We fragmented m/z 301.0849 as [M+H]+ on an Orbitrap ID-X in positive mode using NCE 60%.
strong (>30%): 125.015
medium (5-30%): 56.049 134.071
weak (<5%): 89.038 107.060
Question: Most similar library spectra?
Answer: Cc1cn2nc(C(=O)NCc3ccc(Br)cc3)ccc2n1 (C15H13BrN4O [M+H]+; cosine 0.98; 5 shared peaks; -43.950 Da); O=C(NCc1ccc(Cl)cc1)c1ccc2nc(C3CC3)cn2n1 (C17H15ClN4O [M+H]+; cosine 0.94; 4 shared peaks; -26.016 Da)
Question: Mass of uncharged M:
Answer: 300.0778
Question: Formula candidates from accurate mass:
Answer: C15H13ClN4O (-0.6 ppm), C7H17ClN6O3S (+1.6 ppm), C20H12O3 (-3.4 ppm); 28 CHNOPSFCl formulas within 5 ppm
Question: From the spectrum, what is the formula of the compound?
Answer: C15H13ClN4O
Question: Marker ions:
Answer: 125.015 = chlorobenzyl
Question: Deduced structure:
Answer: Cc1cn2nc(C(=O)NCc3ccccc3Cl)ccc2n1
